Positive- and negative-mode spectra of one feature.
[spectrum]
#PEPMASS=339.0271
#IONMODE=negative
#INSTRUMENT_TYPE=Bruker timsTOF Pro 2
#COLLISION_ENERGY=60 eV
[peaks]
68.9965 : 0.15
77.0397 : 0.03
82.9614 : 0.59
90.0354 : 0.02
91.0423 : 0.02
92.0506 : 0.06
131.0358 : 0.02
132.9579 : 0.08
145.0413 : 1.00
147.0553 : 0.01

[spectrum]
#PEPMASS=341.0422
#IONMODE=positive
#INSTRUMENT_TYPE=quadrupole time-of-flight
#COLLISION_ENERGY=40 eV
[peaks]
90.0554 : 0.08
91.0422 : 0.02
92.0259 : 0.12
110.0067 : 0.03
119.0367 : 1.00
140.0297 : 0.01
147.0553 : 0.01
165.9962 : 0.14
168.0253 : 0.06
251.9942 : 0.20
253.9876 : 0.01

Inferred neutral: 340.0344 from 339.0271 as [M-H]-, 340.0349 from 341.0422 as [M+H]+
Which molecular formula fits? C11H11F3N2O5S. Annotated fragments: from the [M-H]- precursor, 132.9579 CF3O2S-; 92.0506 C6H6N-; 68.9965 CF3-. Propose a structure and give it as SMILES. COC(=O)CNC(=O)c1ccccc1NS(=O)(=O)C(F)(F)F.
